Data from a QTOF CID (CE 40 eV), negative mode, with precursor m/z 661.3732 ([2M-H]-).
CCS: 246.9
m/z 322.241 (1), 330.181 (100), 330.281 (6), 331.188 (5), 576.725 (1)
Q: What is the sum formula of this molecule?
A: C18H25N3O3
